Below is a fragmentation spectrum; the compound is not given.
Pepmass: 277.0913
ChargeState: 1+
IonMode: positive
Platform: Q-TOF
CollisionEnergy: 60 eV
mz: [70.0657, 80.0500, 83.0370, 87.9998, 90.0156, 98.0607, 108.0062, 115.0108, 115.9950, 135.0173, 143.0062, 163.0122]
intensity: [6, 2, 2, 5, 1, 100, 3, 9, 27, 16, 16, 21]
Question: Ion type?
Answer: [M+H]+
Question: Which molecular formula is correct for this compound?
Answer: C10H11F3N4O2
Question: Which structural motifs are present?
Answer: amide; lactam; imidazole; trifluoromethyl
Question: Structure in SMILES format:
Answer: CN1CC(NC(=O)c2nc[nH]c2C(F)(F)F)CC1=O
